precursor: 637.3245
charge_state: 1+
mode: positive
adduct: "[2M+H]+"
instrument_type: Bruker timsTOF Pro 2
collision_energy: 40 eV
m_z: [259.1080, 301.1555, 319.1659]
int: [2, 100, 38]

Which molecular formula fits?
C17H22N2O4
Identified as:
3-(2-{[5-oxo-1-(propan-2-yl)pyrrolidin-3-yl]formamido}ethyl)benzoic acid
Output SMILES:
CC(C)N1CC(C(=O)NCCc2cccc(C(=O)O)c2)CC1=O
